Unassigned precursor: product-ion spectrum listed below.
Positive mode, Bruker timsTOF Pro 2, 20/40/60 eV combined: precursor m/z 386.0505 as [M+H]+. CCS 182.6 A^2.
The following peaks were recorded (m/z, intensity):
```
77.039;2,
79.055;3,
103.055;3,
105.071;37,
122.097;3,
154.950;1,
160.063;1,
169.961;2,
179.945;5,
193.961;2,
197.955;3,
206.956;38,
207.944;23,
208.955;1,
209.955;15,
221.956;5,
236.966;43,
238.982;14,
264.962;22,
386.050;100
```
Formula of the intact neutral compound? C18H16BrN3O2
Putative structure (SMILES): [nH]1c(CC(=O)NCCc2ccccc2)nc2ccc(Br)cc2c1=O
Chemical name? 2-(6-bromo-4-oxo-3,4-dihydroquinazolin-2-yl)-N-(2-phenylethyl)acetamide
